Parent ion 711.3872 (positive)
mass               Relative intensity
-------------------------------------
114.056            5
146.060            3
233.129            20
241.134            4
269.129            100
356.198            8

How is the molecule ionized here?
[2M+H]+
Which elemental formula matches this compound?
C20H25N3O3
What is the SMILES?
O=C(c1cccc(NCc2noc3c2CCCC3)c1C)N1CCOCC1
Instrument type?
Bruker timsTOF Pro 2
Which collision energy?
60 eV
Collision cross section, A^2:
270.6
